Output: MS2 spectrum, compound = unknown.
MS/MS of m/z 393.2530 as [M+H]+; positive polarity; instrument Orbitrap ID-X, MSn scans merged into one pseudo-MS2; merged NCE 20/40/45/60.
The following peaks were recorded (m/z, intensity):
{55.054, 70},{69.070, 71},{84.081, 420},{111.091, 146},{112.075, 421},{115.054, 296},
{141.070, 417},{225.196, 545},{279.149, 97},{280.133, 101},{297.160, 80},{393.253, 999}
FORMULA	C25H32N2O2
SMILES	c1ccc2ccccc2c1CC(=O)N1CCCC(C(=O)NC2CCCCCC2)C1
NAME	N-CYCLOHEPTYL-1-[2-(NAPHTHALEN-1-YL)ACETYL]PIPERIDINE-3-CARBOXAMIDE
